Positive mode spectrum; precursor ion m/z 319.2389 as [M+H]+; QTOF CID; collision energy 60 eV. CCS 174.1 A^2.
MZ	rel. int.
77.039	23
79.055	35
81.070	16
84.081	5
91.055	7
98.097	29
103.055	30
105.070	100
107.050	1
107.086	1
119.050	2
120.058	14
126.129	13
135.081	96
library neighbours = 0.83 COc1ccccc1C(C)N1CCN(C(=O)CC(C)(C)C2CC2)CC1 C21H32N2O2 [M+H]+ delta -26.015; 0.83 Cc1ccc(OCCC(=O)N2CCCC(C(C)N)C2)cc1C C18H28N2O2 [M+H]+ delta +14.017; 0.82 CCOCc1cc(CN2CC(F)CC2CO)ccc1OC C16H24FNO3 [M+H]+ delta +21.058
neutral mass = 318.2307
formula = C19H30N2O2
diagnostic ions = 91.055 = benzyl/tropylium; 77.039 = phenyl
groups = amide, methoxy, tertiary amine, benzene ring
smiles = c1ccc(OC)c(C(C)CC(=O)NC2CCCCC2N(C)C)c1
